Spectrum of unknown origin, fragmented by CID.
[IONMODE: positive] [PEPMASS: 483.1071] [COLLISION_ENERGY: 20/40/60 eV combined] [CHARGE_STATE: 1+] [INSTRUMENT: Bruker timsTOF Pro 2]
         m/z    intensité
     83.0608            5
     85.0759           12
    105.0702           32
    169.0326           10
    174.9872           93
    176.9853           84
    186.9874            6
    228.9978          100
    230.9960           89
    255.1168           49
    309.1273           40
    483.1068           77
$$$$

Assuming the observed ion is [M+H]+, M is 483.1071 - 1.0073 = 482.0998 Da.
Elemental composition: C20H27BrN4O3S, +2.3 ppm, RDBE 9.
With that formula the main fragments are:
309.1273 C15H21N2O3S+, loss of C5H7BrN2
228.9978 C8H10BrN2O+, loss of C12H18N2O2S
174.9872 C5H8BrN2+, loss of C15H20N2O3S
105.0702 C8H9+, loss of C12H19BrN4O3S
85.0759 C4H9N2+, loss of C16H19BrN2O3S
Pieces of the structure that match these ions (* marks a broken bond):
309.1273 *CCC(=O)N1CCN(S(=O)(=O)c2ccc(C)c(C)c2)CC1
228.9978 *C(=O)CCn1nc(C)c(Br)c1C
174.9872 *n1nc(C)c(Br)c1C
105.0702 *c1ccc(C)c(C)c1
We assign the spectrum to 3-(4-bromo-3,5-dimethyl-1H-pyrazol-1-yl)-1-[4-(3,4-dimethylbenzenesulfonyl)piperazin-1-yl]propan-1-one, formula C20H27BrN4O3S, SMILES Cc1ccc(S(=O)(=O)N2CCN(C(=O)CCn3nc(C)c(Br)c3C)CC2)cc1C.
